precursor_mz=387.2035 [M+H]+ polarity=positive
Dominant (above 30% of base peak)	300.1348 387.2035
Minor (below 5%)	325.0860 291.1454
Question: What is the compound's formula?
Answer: C20H26N4O4
Question: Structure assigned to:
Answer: 2,5-dimethyl-N-{[3-(morpholine-4-carbonyl)-4H,5H,6H,7H-pyrazolo[1,5-a]pyridin-5-yl]methyl}furan-3-carboxamide
Question: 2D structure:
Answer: Cc1cc(C(=O)NCC2CCn3ncc(C(=O)N4CCOCC4)c3C2)c(C)o1
Question: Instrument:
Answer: Bruker timsTOF Pro 2
Question: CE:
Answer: 20 eV
Question: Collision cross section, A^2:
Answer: 193.0
